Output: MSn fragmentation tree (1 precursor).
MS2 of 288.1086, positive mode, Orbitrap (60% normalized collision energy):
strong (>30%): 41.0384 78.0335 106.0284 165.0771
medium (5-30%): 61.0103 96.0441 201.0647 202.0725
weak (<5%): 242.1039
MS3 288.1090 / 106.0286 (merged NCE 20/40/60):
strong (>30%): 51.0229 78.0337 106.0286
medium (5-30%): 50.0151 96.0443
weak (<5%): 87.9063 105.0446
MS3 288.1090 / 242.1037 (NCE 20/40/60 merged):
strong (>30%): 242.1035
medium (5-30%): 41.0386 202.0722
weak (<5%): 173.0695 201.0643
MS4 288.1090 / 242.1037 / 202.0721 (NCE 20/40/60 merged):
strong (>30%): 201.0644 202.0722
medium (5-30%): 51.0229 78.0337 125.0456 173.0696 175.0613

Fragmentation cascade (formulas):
C13H14N5O3+, minus C7H10N4O2 gives C6H4NO+
C13H14N5O3+, minus CH2O2 gives C12H12N5O+, minus C3H4 gives C9H8N5O+
Adduct	[M+H]+
Formula	C13H13N5O3
Smiles	C(=O)(O)c1ccc(C(=O)Nc2nnc(C)n2C2CC2)cn1
